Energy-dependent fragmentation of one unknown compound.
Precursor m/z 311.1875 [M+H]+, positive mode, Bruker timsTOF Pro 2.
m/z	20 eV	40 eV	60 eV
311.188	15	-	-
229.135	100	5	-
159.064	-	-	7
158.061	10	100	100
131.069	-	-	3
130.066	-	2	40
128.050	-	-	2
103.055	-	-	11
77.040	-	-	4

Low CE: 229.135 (C14H17N2O+) most intense. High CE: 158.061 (C10H8NO+) most intense.
Which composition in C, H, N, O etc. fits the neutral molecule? C18H22N4O. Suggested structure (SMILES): O=C(NCC(C)Cn1ccnc1C)c1c(C)[nH]c2ccccc12.
